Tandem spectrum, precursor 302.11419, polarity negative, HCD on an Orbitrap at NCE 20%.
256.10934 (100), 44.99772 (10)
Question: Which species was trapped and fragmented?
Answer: [M+HCOO]-
Question: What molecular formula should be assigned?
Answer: C14H15N3O2
Question: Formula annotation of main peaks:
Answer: 256.10934 C14H14N3O2-
Question: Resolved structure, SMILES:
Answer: O=C1CN(C(=O)c2ccc3cc[nH]c3c2)CCCN1
